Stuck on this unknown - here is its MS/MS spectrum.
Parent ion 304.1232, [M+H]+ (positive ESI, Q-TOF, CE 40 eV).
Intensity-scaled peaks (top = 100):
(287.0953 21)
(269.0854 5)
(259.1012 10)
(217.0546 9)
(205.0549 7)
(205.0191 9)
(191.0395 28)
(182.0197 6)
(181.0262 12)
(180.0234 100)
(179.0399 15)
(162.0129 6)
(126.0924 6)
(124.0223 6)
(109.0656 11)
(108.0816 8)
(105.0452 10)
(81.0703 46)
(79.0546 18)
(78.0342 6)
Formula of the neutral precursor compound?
C14H17N5OS
Translate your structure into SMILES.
CC1CCC(C(N)=O)CN1c1nnc(-c2ccccn2)s1
